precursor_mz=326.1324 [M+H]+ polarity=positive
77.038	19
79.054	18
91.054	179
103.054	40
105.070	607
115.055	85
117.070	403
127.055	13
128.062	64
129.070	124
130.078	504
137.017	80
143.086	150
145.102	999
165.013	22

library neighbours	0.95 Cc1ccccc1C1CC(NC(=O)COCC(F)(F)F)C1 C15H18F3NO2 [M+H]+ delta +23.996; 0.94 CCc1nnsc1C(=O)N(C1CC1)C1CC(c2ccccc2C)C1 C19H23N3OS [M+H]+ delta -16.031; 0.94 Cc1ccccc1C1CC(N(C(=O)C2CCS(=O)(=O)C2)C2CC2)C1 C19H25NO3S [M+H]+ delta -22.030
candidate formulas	C18H19N3OS (+0.7 ppm), C12H21F2N3O3S (-6.3 ppm), C14H19N3O6 (-7.0 ppm), C8H14F3N9O2 (+8.8 ppm); 46 CHNOPSFCl formulas within 10 ppm
formula	C18H19N3OS
diagnostic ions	91.054 = benzyl/tropylium
smiles	Cc1ccccc1C(NC(=O)Cc1cn2ccsc2n1)C1CC1
name	N-[cyclopropyl(2-methylphenyl)methyl]-2-{imidazo[2,1-b][1,3]thiazol-6-yl}acetamide
instrument	Bruker timsTOF Pro 2
collision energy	40 eV
ccs	183.5
